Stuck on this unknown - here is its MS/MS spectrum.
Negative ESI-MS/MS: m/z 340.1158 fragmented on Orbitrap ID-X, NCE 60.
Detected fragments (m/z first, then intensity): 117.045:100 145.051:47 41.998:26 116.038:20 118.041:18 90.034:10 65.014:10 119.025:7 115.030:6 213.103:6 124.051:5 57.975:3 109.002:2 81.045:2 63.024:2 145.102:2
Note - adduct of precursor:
[M-H]-
Molecular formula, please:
C15H15N7O3
Substructure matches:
carboxylic acid, amide, pyridine, pyrazole
Structure, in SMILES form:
Cn1cc(C(=O)NCCn2cc(-c3ccc(C(=O)O)cn3)nn2)cn1
